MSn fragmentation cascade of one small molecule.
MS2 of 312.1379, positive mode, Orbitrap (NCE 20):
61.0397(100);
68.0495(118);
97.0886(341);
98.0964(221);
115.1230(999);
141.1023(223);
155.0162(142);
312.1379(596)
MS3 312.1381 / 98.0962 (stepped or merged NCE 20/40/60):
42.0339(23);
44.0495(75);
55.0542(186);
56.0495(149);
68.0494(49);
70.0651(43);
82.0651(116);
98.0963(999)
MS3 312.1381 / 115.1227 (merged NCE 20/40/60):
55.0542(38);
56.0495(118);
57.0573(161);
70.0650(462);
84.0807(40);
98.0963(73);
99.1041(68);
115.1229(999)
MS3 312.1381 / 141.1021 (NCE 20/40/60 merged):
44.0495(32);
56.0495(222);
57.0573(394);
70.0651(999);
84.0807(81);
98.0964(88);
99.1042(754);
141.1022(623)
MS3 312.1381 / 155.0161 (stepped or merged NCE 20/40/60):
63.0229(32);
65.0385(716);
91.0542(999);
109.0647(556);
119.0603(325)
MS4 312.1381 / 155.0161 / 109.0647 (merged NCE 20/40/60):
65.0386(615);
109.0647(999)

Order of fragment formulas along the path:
C14H22N3O3S+, minus C8H10N2O3S gives C6H12N+
C14H22N3O3S+, minus C8H7NO3S gives C6H15N2+
C14H22N3O3S+, minus C7H9NO2S gives C7H13N2O+
C14H22N3O3S+, minus C7H15N3O gives C7H7O2S+
- What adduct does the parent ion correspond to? [M+H]+
- Molecular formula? C14H21N3O3S
- Compound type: Benzene and substituted derivatives / Benzenesulfonamides
- Assigned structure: c1cc(C)ccc1S(=O)(=O)NC(=O)NN1CCCCCC1
- Give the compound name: tolazamide
